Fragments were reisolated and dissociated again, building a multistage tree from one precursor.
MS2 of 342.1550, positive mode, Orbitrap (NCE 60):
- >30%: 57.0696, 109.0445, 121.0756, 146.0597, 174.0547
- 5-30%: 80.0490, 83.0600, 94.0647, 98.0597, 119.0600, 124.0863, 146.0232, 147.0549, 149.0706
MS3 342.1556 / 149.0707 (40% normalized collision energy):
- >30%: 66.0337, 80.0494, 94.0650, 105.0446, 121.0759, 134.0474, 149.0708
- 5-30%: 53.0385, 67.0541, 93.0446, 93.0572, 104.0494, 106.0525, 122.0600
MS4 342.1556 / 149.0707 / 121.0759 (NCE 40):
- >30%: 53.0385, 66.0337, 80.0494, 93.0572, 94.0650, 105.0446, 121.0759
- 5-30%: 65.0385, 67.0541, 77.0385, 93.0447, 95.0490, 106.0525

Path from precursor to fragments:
C17H20N5O3+, minus C9H11N3O2 gives C8H9N2O+, minus CO gives C7H9N2+
adduct	[M+H]+
formula	C17H19N5O3
smiles	CN1C(=O)CC(C(=O)Nc2cccc(C(N)=O)c2)C1c1ccnn1C
